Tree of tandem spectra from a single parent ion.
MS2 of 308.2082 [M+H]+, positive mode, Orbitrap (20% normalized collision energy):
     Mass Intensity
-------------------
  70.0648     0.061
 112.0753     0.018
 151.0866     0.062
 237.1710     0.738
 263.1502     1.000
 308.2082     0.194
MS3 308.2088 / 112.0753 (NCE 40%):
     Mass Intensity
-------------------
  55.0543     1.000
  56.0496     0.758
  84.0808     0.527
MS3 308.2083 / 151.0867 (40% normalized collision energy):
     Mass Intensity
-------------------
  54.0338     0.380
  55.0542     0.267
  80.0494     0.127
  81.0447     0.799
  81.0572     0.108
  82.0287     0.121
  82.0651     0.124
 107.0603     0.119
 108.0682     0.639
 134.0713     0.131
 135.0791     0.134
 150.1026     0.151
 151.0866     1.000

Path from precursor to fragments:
C15H26N5O2+, minus C9H16N4O gives C6H10NO+
C15H26N5O2+, minus C7H15N3O gives C8H11N2O+
1. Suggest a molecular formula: C15H25N5O2
2. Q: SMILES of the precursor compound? CCNC(=O)N1CCC(NC(=O)c2cc(C(C)C)nn2C)C1
